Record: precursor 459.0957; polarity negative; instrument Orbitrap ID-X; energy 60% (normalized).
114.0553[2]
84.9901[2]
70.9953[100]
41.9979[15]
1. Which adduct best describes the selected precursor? [M-H]-
2. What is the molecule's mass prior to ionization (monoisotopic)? 460.1028
3. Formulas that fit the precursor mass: C22H14F2N8S (-0.1 ppm), C18H19F3N4O5S (+0.3 ppm), C11H22ClF4N6O5P (+3.4 ppm), C13H28ClF2N2O7PS (+4.0 ppm); 190 CHNOPSFCl formulas within 5 ppm
4. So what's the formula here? C18H19F3N4O5S
5. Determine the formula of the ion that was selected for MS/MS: C18H18F3N4O5S-
6. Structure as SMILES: Cc1nc(-c2ccc(OC(F)(F)F)cc2)sc1C(=O)NC(CCCNC(N)=O)C(=O)O
